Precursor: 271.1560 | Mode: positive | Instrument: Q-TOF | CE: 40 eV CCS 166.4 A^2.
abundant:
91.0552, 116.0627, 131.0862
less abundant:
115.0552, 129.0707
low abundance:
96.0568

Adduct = [M+H]+
Formula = C15H18N4O
Smiles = Cc1cccc(C2(C(=O)NC(C)c3nc[nH]n3)CC2)c1
